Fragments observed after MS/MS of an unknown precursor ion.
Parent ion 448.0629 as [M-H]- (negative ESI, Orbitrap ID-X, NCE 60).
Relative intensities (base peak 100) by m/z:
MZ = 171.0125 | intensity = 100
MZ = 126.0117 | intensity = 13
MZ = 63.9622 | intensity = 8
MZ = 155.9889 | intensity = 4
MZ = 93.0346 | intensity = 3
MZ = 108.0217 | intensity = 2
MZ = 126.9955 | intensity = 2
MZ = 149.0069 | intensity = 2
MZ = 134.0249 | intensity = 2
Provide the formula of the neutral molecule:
C21H20ClNO6S
Q: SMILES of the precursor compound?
COc1ccc(S(=O)(=O)C(CNC(=O)COc2ccc(Cl)cc2)c2ccco2)cc1
